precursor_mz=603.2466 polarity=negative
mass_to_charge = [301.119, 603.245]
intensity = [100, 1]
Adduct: [2M-H]-
Formula: C16H18N2O4
Instrument: Bruker timsTOF Pro 2
Collision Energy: 20 eV
Ccs: 233.3
